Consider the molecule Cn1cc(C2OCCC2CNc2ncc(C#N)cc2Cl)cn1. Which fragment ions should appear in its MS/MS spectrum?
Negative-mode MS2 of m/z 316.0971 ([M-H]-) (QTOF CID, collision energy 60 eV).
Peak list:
65.014 2 C3HN2-
89.016 17
116.026 100 C6H2N3-
152.004 10 C6H3ClN3-
Ion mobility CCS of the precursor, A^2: 173.6
